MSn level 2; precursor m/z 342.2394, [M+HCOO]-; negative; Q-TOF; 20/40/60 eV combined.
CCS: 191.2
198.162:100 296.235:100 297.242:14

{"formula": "C16H31N3O2", "precursor_ion": "C17H32N3O4-", "name": "N-({[(1-ethylpiperidin-4-yl)methyl]carbamoyl}methyl)-3,3-dimethylbutanamide", "smiles": "CCN1CCC(CNC(=O)CNC(=O)CC(C)(C)C)CC1"}
